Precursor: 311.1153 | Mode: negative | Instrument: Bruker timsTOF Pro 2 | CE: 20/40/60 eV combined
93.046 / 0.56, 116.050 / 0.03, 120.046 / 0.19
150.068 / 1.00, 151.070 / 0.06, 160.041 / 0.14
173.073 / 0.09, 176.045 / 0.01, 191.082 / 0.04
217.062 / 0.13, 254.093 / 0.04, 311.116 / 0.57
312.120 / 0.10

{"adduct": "[M-H]-", "candidate_formulas": "C16H16N4O3 (+1.1 ppm), C13H25FO3S2 (-1.1 ppm), C9H22ClN6O2P (-1.5 ppm), C8H17F5N4O3 (+1.6 ppm), C15H20O7 (+5.4 ppm); 41 CHNOPSFCl formulas within 10 ppm", "formula": "C16H16N4O3", "fragments": "217.062 C11H9N2O3-; 160.041 C9H6NO2-; 150.068 C7H8N3O-; 120.046 C7H6NO-; 93.046 C5H5N2-", "smiles": "O=C(CNC(=O)c1ccccc1)NCC(=O)Nc1cccnc1"}
